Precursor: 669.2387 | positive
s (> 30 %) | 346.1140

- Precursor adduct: [2M+Na]+
- What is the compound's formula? C16H16F3N3O
- MS2 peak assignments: 346.1140 C16H16F3N3NaO+
- Instrument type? Bruker timsTOF Pro 2
- Collision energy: 60 eV
- CCS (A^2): 257.6
